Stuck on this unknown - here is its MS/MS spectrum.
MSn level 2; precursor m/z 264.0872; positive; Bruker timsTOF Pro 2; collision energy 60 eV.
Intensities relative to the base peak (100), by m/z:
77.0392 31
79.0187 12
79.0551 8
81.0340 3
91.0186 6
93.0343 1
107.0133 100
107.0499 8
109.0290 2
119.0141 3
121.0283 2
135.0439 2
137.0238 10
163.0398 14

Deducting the [M+H]+ adduct from the precursor gives 264.0872 - 1.0073 = 263.0799 Da.
10 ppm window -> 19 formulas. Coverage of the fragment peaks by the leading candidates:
C13H13NO5 +2.1 ppm, 100%
C11H15F2NO2S +2.9 ppm, 99%
C7H14N5O4P +6.0 ppm, 99%
C11H10FN5O2 -7.3 ppm, 100%
C12H14N3O2P -9.3 ppm, 100%
Coverage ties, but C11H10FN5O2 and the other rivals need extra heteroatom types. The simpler C13H13NO5 is right (+2.1 ppm; RDBE 8).
Given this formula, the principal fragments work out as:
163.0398 C9H7O3+, loss of C4H7NO2
137.0238 C7H5O3+, loss of C6H9NO2
107.0499 C7H7O+, loss of C6H7NO4
107.0133 C6H3O2+, loss of C7H11NO3
79.0551 C6H7+, loss of C7H7NO5
79.0187 C5H3O+, loss of C8H11NO4
77.0392 C6H5+, loss of C7H9NO5; phenyl
Match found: C13H13NO5 / O=C(NC1(C(=O)O)CC1)c1cccc2c1OCCO2
